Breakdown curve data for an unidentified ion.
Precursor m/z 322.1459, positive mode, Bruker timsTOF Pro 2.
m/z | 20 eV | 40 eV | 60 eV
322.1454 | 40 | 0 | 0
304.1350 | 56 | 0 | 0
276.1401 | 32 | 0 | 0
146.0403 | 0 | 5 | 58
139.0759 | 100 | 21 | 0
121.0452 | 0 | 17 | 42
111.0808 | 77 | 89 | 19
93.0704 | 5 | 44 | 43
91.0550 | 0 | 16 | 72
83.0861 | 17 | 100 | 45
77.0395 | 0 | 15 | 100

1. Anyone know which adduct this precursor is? [M+H]+
2. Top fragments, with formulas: 304.1350 C17H19FNO3+, 276.1401 C16H19FNO2+, 146.0403 C9H5FN+, 139.0759 C8H11O2+, 121.0452 C8H6F+, 111.0808 C7H11O+, 93.0704 C7H9+, 83.0861 C6H11+
3. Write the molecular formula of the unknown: C17H20FNO4
4. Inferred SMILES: O=C(O)C(CNC(=O)C12CCCC1OCC2)c1ccc(F)cc1
